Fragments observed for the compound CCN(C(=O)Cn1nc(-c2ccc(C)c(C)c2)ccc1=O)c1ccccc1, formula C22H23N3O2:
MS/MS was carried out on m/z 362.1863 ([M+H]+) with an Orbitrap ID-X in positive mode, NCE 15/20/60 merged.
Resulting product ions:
# above 30% of base peak
241.0973 [C14H13N2O2+] 213.1027 [C13H13N2O+]
# 5-30%
198.0794 [C12H10N2O+] 185.1081 [C12H13N2+] 158.0969
# below 5%
362.1864 [C22H24N3O2+] 197.0716 [C12H9N2O+] 186.0920 174.0920 170.0844 [C11H10N2+] 156.0812 142.0781 134.0968 [C9H12N+]
